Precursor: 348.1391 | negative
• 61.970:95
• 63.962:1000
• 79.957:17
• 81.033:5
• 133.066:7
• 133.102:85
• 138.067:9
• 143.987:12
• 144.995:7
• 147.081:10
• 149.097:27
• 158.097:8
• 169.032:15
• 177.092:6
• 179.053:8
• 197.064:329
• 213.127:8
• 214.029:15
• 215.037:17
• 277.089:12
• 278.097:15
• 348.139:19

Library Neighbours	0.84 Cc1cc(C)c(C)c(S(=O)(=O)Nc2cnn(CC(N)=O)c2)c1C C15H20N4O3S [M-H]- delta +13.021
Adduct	[M-H]-
Candidate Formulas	C9H25ClFN7O2S (+0.2 ppm), C10H23N9OS2 (-0.9 ppm), C17H23N3O3S (+1.0 ppm); 32 CHNOPSFCl formulas within 5 ppm
Formula	C17H23N3O3S
Precursor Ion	C17H22N3O3S-
Fragments	197.064 C10H13O2S-, 133.102 C10H13-, 63.962 O2S-, 61.970 NOS-
Smiles	Cc1cc(C)c(C)c(S(=O)(=O)Nc2cnn(C3CCOC3)c2)c1C
Instrument	Orbitrap ID-X
Collision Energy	NCE 60
